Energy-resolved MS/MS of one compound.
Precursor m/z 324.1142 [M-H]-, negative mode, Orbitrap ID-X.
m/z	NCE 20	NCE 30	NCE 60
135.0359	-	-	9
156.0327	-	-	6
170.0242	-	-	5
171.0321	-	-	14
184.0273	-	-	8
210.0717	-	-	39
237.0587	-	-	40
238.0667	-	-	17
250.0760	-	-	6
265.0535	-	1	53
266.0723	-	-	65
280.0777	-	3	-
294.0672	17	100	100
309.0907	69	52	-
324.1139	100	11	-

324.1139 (C18H15FN3O2-) rules the low-energy spectrum, and 294.0672 (C16H9FN3O2-) rules the high-energy one.
- Identify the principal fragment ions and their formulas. 309.0907 C17H12FN3O2-, 294.0672 C16H9FN3O2-
- Formula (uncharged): C18H16FN3O2
- Propose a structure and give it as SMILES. COc1cc2c(cc1OC)-c1[nH]nc(Nc3cccc(F)c3)c1C2
